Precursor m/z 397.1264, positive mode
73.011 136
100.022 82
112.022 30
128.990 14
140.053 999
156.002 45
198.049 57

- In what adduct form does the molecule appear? [M+H]+
- Neutral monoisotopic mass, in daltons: 396.1187
- Neutral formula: C18H22ClFN4OS
- Assign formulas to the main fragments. 198.049 C10H10ClFN+; 140.053 C7H10NS+; 100.022 C4H6NS+
- Proposed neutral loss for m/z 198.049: C8H13N3OS
- Predicted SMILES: Cc1cnc(C(C)(C)NC(=O)NC2CCN(c3ccc(Cl)c(F)c3)C2)s1
- MS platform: Bruker timsTOF Pro 2
- Collision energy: 60 eV
- CCS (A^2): 193.5
